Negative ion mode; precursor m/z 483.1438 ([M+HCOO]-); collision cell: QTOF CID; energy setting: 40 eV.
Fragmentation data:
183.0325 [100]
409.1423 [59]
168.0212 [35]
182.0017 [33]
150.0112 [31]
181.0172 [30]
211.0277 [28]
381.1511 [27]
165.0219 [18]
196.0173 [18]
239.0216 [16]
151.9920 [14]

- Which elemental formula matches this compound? C23H23ClN4O3
- What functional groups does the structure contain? amide; lactam; benzene ring; pyrazole; aryl chloride
- What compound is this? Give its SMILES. c1(C)nn(Cc2ccccc2)c(C)c1CNC(=O)CN1C(=O)COc2ccc(Cl)cc21
